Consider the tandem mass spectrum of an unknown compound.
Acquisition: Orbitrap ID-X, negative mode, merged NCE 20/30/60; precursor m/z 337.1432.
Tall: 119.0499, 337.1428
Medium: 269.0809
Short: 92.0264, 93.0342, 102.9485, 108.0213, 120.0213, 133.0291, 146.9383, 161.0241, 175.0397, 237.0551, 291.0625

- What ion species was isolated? [M-H]-
- What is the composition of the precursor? C21H21O4-
- Suggest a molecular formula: C21H22O4
- What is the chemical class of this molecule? Flavans
- How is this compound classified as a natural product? Shikimates and Phenylpropanoids / Flavonoids / Flavanones
- Detected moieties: ketone, phenol, methoxy, benzene ring, prenyl
- SMILES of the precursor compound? COc1cc2c(cc1CC=C(C)C)C(=O)CC(c1ccc(O)cc1)O2
- Best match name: Bavachinin
